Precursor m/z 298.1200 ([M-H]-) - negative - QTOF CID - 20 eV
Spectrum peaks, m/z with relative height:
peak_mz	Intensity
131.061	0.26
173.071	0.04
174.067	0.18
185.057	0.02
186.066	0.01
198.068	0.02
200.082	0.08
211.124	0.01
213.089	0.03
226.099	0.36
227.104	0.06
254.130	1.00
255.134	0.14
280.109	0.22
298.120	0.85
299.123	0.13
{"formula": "C16H17N3O3", "smiles": "Cc1cn2cc(C(=O)NC3CC3C3CC3C(=O)O)ccc2n1"}
